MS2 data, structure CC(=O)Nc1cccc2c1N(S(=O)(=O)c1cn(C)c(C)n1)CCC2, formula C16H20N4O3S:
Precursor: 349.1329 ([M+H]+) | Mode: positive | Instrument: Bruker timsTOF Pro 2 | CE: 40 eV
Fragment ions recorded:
strong (>30%): 173.108 [C11H13N2+]
medium (5-30%): 147.092 [C9H11N2+] 148.100 [C9H12N2+] 172.100 [C11H12N2+] 175.087 [C10H11N2O+] 190.110 [C11H14N2O+]
weak (<5%): 130.066 [C9H8N+] 171.092 [C11H11N2+]
CCS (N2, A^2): 170.7
